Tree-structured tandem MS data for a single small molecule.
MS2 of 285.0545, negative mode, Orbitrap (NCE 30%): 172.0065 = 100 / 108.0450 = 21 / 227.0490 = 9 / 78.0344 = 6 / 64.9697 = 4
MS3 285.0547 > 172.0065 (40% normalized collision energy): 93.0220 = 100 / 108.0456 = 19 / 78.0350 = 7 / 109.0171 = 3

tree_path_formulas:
C11H13N2O5S- -(C5H7NO2)-> C6H6NO3S-
{"adduct": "[M-H]-", "formula": "C11H14N2O5S", "smiles": "C=CCN(CC(=O)O)S(=O)(=O)c1cncc(OC)c1"}
